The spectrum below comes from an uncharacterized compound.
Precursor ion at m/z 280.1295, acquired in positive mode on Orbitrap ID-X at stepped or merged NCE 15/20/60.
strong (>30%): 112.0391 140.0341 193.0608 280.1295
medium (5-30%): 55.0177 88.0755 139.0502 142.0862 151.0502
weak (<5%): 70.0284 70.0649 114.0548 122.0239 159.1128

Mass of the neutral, [M+H]+ basis: 280.1295 - 1.0073 = 279.1222 Da
Mass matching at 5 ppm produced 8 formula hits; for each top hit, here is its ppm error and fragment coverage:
C13H17N3O4 +1.1 ppm, 100%
C11H19F2N3OS +1.9 ppm, 73%
C8H18ClN7O2 +4.2 ppm, 70%
m/z 112.0391 fits C13H17N3O4 (as C5H6NO2+) and rules out C11H19F2N3OS.
Note: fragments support C13H17N3O4 best. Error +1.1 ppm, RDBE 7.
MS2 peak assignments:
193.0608 C9H9N2O3+, loss of morpholine (C4H9NO)
151.0502 C7H7N2O2+, loss of C6H11NO2
140.0341 C6H6NO3+, loss of C7H12N2O
112.0391 C5H6NO2+, loss of C8H12N2O2
55.0177 C3H3O+, loss of C10H15N3O3
Everything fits O=C(NCCC(=O)N1CCOCC1)c1ncccc1O, a C13H17N3O4 molecule.
